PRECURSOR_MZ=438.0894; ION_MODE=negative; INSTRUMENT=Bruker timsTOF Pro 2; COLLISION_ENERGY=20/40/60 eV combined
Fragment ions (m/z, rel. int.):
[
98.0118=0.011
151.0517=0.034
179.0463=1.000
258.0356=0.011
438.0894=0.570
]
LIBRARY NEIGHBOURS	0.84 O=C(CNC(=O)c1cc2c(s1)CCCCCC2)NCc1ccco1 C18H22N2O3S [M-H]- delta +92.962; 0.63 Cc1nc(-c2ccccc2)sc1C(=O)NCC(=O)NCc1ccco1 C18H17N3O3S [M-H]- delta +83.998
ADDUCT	[M-H]-
CANDIDATE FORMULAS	C19H22ClN3O5S (-0.4 ppm), C18H24Cl2FNO6 (+0.5 ppm), C21H23Cl2NO5 (+3.1 ppm), C22H21ClF3NOS (-4.0 ppm), C23H22ClN3S2 (+5.3 ppm); 270 CHNOPSFCl formulas within 10 ppm
FORMULA	C19H22ClN3O5S
RDBE	10
SMILES	O=C(CNC(=O)c1cc(S(=O)(=O)N2CCCCC2)ccc1Cl)NCc1ccco1
